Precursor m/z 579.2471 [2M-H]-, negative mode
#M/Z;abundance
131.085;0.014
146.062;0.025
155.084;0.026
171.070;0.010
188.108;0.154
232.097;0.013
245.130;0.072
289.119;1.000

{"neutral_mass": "290.1267", "formula": "C15H18N2O4", "precursor_ion": "C30H35N4O8-", "smiles": "c1(CN(C)C(=O)C2(C(=O)NC)CC2)ccc(C(=O)O)cc1", "name": "4-({N-methyl-1-[1-(methylcarbamoyl)cyclopropyl]formamido}methyl)benzoic acid", "instrument": "Bruker timsTOF Pro 2", "collision_energy": "40 eV", "ccs": "237.6"}
